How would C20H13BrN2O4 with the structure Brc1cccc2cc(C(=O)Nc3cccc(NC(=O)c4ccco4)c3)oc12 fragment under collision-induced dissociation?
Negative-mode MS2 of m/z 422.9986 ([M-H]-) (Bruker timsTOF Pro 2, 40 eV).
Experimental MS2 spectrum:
| m/z | rel. int. | ion |
|---|---|---|
| 67.020 | 70 | C4H3O- |
| 78.919 | 685 | Br- |
| 159.020 | 441 | C8H3N2O2- |
| 194.944 | 489 | C8H4BrO- |
| 227.046 | 999 | C12H7N2O3- |
